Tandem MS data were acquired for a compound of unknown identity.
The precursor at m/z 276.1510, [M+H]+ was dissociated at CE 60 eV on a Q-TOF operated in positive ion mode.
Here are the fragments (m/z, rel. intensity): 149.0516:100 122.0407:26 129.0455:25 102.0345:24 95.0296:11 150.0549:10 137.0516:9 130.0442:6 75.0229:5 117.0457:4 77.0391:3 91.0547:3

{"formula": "C15H18FN3O", "smiles": "O=C(CCCC1CC1)NCc1nc2c(F)cccc2[nH]1"}
